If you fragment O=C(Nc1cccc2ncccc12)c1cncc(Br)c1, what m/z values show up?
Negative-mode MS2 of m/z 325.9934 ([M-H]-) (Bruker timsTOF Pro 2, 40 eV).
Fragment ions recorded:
large [30-100%]: [78.9194 [Br-]]
medium [5-30%]: [155.9449 [C5H3BrN-] 169.0399 [C10H5N2O-]]
small [0-5%]: [325.9944 [C15H9BrN3O-]]
Ion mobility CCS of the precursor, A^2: 164.5
